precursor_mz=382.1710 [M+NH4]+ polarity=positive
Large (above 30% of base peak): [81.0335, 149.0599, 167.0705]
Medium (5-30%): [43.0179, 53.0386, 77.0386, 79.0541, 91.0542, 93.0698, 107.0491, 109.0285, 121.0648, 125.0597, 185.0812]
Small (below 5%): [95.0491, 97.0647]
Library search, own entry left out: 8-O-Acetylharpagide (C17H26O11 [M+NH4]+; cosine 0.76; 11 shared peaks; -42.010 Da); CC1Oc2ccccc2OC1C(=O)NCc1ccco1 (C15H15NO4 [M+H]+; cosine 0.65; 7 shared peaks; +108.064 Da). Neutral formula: C15H24O10. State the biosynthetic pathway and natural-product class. Terpenoids / Monoterpenoids. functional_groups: alcohol; glycoside. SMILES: CC1(O)CC(O)C2(O)C=COC(OC3OC(CO)C(O)C(O)C3O)C12. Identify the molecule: Harpagide. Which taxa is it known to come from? Scrophularia ningpoensis, Harpagophytum procumbens, Ajuga reptans, among others. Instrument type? Orbitrap ID-X, MSn scans merged into one pseudo-MS2. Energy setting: NCE 15/20/40/60 merged.
